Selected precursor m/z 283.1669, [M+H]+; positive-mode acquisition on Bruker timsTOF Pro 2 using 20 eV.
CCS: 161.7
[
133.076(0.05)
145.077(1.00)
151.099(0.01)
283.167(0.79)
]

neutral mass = 282.1593
candidate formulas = C12H27O5P (0.0 ppm), C17H21F3 (+0.3 ppm), C15H18N6 (+1.2 ppm), C14H22F4O (-3.7 ppm), C8H23N6O3P (+9.6 ppm); 19 CHNOPSFCl formulas within 10 ppm
formula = C15H18N6
groups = secondary amine, benzene ring, imidazole
smiles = C1CC(NCc2nc3ccccc3n2C)Cn2ncnc21
